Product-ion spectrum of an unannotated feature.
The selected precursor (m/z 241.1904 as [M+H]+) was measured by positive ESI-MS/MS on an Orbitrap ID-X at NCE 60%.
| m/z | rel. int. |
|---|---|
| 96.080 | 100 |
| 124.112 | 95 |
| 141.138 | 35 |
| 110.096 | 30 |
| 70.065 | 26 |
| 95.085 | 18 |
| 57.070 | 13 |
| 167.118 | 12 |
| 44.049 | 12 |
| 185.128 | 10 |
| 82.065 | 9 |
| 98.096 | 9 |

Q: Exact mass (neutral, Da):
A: 240.1838
Q: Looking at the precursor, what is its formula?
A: C13H25N2O2+
Q: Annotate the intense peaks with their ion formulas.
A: 167.118 C9H15N2O+; 141.138 C8H17N2+; 124.112 C8H14N+; 110.096 C7H12N+; 96.080 C6H10N+; 95.085 C7H11+; 70.065 C4H8N+; 57.070 C4H9+
Q: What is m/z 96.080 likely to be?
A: C6H10N+
Q: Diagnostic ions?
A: 57.070 = butyl cation
Q: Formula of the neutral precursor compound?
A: C13H24N2O2
Q: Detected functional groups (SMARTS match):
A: secondary amine; carbamate; piperidine
Q: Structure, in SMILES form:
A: CC(C)(C)OC(=O)N1CCC2NCCCC2C1
